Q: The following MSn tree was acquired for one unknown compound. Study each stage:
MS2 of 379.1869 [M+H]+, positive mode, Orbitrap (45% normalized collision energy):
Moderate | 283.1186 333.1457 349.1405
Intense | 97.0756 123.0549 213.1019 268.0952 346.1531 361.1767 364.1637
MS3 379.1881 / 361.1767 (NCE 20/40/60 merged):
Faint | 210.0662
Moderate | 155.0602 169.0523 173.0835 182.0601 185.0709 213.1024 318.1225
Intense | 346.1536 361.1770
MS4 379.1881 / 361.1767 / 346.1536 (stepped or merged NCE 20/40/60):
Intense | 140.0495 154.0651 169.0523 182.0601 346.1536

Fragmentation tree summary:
C20H23N6O2+, minus H2O gives C20H21N6O+, minus CH3 gives C19H18N6O+
FORMULA	C20H22N6O2
SMILES	[nH]1nc(NC(=O)c2ccnn2CC)cc1-c1cc2c(OC)cccc2n1CC
